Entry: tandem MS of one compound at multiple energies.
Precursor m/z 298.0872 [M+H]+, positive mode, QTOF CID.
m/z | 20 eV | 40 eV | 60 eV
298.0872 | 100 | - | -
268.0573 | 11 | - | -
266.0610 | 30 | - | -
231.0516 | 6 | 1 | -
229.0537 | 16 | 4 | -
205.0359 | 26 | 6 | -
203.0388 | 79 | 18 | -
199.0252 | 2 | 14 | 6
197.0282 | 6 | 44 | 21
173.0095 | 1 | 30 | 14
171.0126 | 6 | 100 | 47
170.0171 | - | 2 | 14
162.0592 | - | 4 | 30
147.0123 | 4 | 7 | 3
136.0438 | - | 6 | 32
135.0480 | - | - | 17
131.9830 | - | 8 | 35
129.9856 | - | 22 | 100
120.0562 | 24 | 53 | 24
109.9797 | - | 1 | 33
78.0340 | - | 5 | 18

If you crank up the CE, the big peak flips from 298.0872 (C12H14ClFN5O+) to 129.9856 (C5H2ClFN+).
Question: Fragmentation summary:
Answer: 266.0610 C11H10ClFN5+; 229.0537 C10H11ClFN2O+; 203.0388 C8H9ClFN2O+; 197.0282 C9H7ClFN2+; 171.0126 C7H5ClFN2+; 170.0171 C8H6ClFN+; 162.0592 C9H7FN2+; 136.0438 C7H5FN2+
Question: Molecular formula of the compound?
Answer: C12H13ClFN5O
Question: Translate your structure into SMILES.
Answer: COC1CC(c2ncn[nH]2)N(c2ncc(Cl)cc2F)C1
Question: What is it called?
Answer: 5-chloro-3-fluoro-2-[(2S,4R)-4-methoxy-2-(1H-1,2,4-triazol-5-yl)pyrrolidin-1-yl]pyridine
